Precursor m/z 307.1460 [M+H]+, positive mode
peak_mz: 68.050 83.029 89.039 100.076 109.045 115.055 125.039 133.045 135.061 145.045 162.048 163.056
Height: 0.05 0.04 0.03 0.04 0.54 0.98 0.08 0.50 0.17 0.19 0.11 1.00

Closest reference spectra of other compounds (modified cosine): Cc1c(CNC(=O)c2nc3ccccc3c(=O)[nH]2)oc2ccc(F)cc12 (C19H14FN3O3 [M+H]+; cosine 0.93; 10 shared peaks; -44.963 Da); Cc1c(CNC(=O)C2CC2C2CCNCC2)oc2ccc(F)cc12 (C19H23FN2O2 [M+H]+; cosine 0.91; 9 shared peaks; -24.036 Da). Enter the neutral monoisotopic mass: 306.1380. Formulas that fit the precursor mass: C18H23ClO2 (+0.2 ppm), C16H19FN2O3 (+2.5 ppm), C10H21F3N2O5 (-5.0 ppm), C14H16F2N6 (-5.6 ppm), C11H22N4O4S (+8.3 ppm); 32 CHNOPSFCl formulas within 10 ppm. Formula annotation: C16H19FN2O3. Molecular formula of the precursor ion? C16H20FN2O3+. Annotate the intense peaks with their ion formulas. 163.056 C10H8FO+, 145.045 C10H6F+, 133.045 C9H6F+, 115.055 C9H7+, 109.045 C7H6F+. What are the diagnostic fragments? 109.045 = fluorobenzyl. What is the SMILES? N1CC(OC)CC1C(=O)NCc1oc2ccc(F)cc2c1C. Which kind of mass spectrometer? Bruker timsTOF Pro 2. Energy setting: 60 eV. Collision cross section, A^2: 175.6.
